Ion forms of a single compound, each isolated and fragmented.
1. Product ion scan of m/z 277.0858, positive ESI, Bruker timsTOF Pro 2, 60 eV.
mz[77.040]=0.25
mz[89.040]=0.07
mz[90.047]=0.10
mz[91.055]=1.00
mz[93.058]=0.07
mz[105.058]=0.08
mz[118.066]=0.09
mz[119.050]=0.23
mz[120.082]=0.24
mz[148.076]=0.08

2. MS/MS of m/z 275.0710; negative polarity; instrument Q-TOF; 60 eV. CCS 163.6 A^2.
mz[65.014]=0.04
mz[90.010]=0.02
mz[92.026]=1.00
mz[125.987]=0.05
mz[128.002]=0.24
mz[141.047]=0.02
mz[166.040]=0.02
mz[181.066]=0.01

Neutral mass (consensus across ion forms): 276.0785 from 277.0858 as [M+H]+; 276.0783 from 275.0710 as [M-H]-
FORMULA	C13H13ClN4O
FRAGMENTS	from the [M-H]- precursor, 128.002 C4H3ClN3-, 125.987 C4HClN3-, 92.026 C4H2N3-
SMILES	CNC(=O)c1cccc(CNc2ncncc2Cl)c1
